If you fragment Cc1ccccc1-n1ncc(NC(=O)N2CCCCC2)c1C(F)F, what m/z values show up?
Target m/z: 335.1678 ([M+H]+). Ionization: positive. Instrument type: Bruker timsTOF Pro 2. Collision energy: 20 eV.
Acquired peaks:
86.0975/55 C5H12N+, 112.0768/69 C6H10NO+, 230.0734/149 C12H9FN3O+, 250.0796/675 C12H10F2N3O+, 295.1563/68 C17H19N4O+, 315.1621/999 C17H20FN4O+, 335.1688/633 C17H21F2N4O+
